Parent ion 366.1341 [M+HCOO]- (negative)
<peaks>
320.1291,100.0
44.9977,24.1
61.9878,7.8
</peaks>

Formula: C20H19NO3
Rdbe: 12
Smiles: Cc1c(C(=O)c2ccccc2)oc2cc(NC(=O)C(C)C)ccc12
Instrument: Orbitrap ID-X
Collision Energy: NCE 20
